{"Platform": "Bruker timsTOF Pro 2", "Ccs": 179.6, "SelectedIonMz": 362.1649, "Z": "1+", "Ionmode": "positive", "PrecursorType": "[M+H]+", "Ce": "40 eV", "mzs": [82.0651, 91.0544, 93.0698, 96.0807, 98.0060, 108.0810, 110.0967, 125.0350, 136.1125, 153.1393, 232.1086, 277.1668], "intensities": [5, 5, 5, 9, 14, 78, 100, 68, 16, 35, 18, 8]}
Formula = C17H23N5O2S
Name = 3-methyl-5-(1-{methyl[(1,3-thiazol-2-yl)methyl]amino}-6-azaspiro[2.5]octane-6-carbonyl)-1H-pyrazol-4-ol
Smiles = Cc1n[nH]c(C(=O)N2CCC3(CC2)CC3N(C)Cc2nccs2)c1O
